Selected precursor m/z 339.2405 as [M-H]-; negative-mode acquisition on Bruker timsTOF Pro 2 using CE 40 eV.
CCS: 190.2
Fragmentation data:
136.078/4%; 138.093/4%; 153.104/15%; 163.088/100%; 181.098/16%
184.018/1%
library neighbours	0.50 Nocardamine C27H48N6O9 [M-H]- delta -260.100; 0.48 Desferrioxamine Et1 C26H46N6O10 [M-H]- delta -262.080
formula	C17H32N4O3
rdbe	4
smiles	CCCNC(=O)NC(=O)CNC1(C(=O)N(CC)CC)CCCCC1
name	N,N-diethyl-1-({2-oxo-2-[(propylcarbamoyl)amino]ethyl}amino)cyclohexane-1-carboxamide
